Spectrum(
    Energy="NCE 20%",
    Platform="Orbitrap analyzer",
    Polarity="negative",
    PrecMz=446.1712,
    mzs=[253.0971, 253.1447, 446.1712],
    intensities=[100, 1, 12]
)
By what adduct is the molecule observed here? [M-H]-
Exact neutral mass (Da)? 447.1794
Candidate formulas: C25H25N3O5 (-2.1 ppm), C10H26F5N9O3S (-3.3 ppm), C18H31ClN5O4P (-3.9 ppm), C15H34N3O8PS (-4.4 ppm); 95 CHNOPSFCl formulas within 5 ppm
Anyone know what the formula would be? C25H25N3O5
Canonical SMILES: CCN1C(=O)c2cc(NC(=O)NCc3ccc(OC)c(OC)c3)ccc2Oc2ccccc21
